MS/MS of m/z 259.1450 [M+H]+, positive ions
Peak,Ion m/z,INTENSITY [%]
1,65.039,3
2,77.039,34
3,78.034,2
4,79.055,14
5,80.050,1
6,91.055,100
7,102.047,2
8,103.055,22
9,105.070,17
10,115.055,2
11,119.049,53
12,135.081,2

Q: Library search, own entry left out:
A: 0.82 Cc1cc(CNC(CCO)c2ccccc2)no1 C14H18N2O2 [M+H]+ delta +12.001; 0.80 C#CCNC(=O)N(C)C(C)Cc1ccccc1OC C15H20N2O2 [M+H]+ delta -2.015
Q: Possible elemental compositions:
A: C8H18N8S (+0.8 ppm), C7H20ClFN6O (+2.4 ppm), C15H18N2O2 (+3.5 ppm), C14H23ClO2 (-3.6 ppm), C12H22ClF3 (+5.9 ppm); 14 CHNOPSFCl formulas within 10 ppm
Q: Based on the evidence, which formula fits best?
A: C15H18N2O2
Q: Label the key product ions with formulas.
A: 119.049 C8H7O+, 105.070 C8H9+, 103.055 C8H7+, 91.055 C7H7+, 77.039 C6H5+
Q: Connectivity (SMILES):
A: COCc1ccc(CNc2ccc(CO)cn2)cc1
Q: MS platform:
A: Bruker timsTOF Pro 2
Q: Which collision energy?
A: 60 eV
Q: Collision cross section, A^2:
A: 164.4
